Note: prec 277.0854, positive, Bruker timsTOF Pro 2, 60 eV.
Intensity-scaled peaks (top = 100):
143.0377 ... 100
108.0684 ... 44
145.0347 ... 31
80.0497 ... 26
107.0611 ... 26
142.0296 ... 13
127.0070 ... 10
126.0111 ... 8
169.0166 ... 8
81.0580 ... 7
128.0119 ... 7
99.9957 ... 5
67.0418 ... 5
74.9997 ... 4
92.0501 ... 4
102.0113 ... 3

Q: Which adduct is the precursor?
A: [M+H]+
Q: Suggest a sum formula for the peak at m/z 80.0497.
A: C5H6N+
Q: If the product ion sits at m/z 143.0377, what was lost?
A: C7H6N2O
Q: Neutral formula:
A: C13H13ClN4O
Q: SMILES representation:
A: Cc1nccc(NC(=O)NCc2ccncc2)c1Cl
